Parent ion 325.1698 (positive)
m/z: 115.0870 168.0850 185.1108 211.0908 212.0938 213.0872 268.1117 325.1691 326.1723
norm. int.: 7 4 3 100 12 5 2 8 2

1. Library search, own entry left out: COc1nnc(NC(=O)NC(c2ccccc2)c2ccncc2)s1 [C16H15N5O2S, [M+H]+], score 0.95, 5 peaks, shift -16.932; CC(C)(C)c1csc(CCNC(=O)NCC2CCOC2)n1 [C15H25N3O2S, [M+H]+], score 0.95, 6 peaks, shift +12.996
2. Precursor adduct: [M+H]+
3. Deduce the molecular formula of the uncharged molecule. C15H24N4O2S
4. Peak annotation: 211.0908 C10H15N2OS+; 168.0850 C9H14NS+; 115.0870 C5H11N2O+
5. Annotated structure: C1(NC(=O)CNC(=O)NCCc2nc(C(C)(C)C)cs2)CC1
6. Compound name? 2-({[2-(4-tert-butyl-1,3-thiazol-2-yl)ethyl]carbamoyl}amino)-N-cyclopropylacetamide
7. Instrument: Bruker timsTOF Pro 2
8. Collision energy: 20 eV
9. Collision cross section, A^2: 181.2
